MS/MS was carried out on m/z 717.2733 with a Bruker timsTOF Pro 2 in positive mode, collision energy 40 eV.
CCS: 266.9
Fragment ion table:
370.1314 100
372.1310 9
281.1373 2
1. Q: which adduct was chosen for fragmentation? [2M+Na]+
2. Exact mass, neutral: 347.1416
3. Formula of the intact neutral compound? C16H21N5O2S
4. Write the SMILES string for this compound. O1CCN(c2nnc(SCC(N)=O)n2-c2cccc(CC)c2)CC1
